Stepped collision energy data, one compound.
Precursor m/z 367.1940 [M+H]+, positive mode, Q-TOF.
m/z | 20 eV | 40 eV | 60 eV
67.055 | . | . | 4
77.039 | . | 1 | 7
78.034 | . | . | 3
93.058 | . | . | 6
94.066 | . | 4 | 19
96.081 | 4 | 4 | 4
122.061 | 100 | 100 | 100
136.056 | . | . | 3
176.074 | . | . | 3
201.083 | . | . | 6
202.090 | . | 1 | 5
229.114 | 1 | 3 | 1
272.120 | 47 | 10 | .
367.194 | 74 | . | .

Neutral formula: C21H23FN4O. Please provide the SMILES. Cc1ccn(C)c1C(=O)N1CCCCC1c1nc(-c2cccc(F)c2)c[nH]1. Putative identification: 1-(1,3-dimethyl-1H-pyrrole-2-carbonyl)-2-[4-(3-fluorophenyl)-1H-imidazol-2-yl]piperidine.
